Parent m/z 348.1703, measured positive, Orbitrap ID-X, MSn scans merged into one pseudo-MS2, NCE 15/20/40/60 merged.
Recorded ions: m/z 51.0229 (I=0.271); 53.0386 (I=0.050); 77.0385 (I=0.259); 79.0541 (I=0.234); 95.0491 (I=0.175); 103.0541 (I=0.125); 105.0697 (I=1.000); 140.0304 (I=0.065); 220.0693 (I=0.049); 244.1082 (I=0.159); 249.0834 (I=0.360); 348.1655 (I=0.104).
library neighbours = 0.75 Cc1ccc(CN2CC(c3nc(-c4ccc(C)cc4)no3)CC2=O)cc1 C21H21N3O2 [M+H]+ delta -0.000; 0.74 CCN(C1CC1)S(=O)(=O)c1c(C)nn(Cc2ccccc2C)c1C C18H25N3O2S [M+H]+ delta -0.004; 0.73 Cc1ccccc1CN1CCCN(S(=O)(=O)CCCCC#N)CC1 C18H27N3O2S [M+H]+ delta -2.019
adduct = [M+H]+
candidate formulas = C13H25N5O4S (+0.9 ppm), C21H21N3O2 (-1.0 ppm), C18H22FN3O3 (-4.3 ppm); 23 CHNOPSFCl formulas within 5 ppm
formula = C21H21N3O2
smiles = Cc1ccc(Cn2nc(C(=O)NC(C)c3ccccc3)ccc2=O)cc1
